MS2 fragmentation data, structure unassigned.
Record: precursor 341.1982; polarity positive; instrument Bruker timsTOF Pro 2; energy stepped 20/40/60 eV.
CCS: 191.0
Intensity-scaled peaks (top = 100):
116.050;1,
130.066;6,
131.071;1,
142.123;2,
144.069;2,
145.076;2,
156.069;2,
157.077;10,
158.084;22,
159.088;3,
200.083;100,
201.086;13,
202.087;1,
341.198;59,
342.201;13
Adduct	[M+H]+
Formula	C19H24N4O2
Smiles	O=C(NCc1cccc(-n2ccnc2)c1)N1CCOC2(CCCC2)C1
